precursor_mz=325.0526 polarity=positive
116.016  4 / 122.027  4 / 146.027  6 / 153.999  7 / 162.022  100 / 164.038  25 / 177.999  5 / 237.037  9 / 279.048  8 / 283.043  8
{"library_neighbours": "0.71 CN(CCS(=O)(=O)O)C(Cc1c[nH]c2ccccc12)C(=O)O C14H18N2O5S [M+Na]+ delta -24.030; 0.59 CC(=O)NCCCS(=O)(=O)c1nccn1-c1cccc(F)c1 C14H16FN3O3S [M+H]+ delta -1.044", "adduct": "[M+H]+", "formula": "C10H16N2O6S2", "smiles": "CC(=O)NC(CSSCC(NC(C)=O)C(=O)O)C(=O)O", "name": "N,N'-Diacetyl-L-cystine", "instrument": "Orbitrap ID-X", "collision_energy": "NCE 20%"}
